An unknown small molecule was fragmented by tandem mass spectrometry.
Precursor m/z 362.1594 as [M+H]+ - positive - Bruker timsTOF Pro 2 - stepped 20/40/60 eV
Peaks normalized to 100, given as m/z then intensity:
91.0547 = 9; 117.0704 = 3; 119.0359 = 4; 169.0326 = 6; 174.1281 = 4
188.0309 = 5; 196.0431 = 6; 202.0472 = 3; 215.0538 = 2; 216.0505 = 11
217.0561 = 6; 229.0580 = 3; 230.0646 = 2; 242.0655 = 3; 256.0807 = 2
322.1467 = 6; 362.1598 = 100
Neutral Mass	361.1514
Precursor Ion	C18H19F3N5+
Fragments	322.1467 C18H17FN5+, 216.0505 C7H5F3N5+, 196.0431 C7H4F2N5+, 174.1281 C12H16N+, 169.0326 C6H3F2N4+, 119.0359 C5H3N4+, 91.0547 C7H7+
Diagnostic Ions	91.0547 = benzyl/tropylium
Formula	C18H18F3N5
Rdbe	11
Groups	aniline nitrogen, benzene ring, piperidine, imidazole, pyrimidine, trifluoromethyl
Smiles	FC(F)(F)c1nc(N2CCC(Cc3ccccc3)CC2)c2nc[nH]c2n1
